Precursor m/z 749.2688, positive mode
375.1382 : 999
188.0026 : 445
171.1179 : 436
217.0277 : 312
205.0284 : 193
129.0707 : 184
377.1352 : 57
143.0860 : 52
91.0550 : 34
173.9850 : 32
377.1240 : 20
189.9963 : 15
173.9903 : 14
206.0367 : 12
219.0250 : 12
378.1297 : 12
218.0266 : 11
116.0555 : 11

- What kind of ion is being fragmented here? [2M+H]+
- Best-fit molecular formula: C19H22N2O4S
- Which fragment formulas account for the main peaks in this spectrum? 217.0277 C7H9N2O4S+; 205.0284 C14H5O2+; 188.0026 C6H6NO4S+; 173.9850 C5H4NO4S+; 171.1179 C13H15+; 143.0860 C11H11+; 129.0707 C10H9+; 91.0550 C7H7+
- Please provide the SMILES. CNS(=O)(=O)c1ccc(C(=O)N2CC3CCCCC32c2ccccc2)o1
- Instrument: Bruker timsTOF Pro 2
- Collision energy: stepped 20/40/60 eV
- CCS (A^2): 261.2
